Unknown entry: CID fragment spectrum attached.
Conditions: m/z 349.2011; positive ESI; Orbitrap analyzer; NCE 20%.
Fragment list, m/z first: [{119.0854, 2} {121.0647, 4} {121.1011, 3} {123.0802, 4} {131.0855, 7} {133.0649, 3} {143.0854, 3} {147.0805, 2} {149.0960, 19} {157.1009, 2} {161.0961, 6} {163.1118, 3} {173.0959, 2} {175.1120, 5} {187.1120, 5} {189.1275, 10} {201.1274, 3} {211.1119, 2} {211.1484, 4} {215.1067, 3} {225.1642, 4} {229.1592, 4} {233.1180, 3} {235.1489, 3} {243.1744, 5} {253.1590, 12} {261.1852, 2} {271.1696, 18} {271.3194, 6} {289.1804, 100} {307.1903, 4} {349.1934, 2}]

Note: [M+H]+ assumed; M = 349.2011 - 1.0073 = 348.1938 Da.
Formula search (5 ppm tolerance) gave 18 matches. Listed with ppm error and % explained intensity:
C20H28O5 +0.4 ppm, 91%
C13H28N6O3S -1.5 ppm, 73%
C14H29N4O4P +3.4 ppm, 76%
C13H25FN6O4 +4.9 ppm, 79%
Best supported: C20H28O5, mass error +0.4 ppm, RDBE 7.
Here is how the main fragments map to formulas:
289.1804 C18H25O3+, loss of acetic acid (C2H4O2)
271.1696 C18H23O2+, loss of C2H6O3
253.1590 C18H21O+, loss of C2H8O4
189.1275 C13H17O+, loss of C7H12O4
161.0961 C11H13O+, loss of C9H16O4
149.0960 C10H13O+, loss of C10H16O4
131.0855 C10H11+, loss of C10H18O5
Bond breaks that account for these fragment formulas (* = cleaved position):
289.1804 *C1(CCCCC2CCC(=O)O2)C=CC(=O)C1CC=CCC
189.1275 *CCCC1(*)C=CC(=O)C1CC=CCC
161.0961 *CC1(*)C=CC(=O)C1CC=CCC
149.0960 *C1(*)C=CC(=O)C1CC=CCC
Result: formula C20H28O5, SMILES CCC=CCC1C(=O)C=CC1(CCCCC1CCC(=O)O1)OC(C)=O
